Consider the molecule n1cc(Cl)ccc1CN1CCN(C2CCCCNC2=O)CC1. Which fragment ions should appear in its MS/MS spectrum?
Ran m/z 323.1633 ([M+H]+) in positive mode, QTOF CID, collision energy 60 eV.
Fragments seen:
mass: 82.0653, 83.0607, 84.0809, 85.0760, 90.0343, 97.0765, 98.0841, 99.0916, 125.1081, 126.0111, 169.0530
Intensity: 7, 11, 100, 7, 10, 22, 21, 17, 7, 64, 8
ion: C5H8N+, C4H7N2+, C5H10N+, C4H9N2+, C6H4N+, C5H9N2+, C5H10N2+, C5H11N2+, C7H13N2+, C6H5ClN+, C8H10ClN2+
CCS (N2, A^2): 176.7
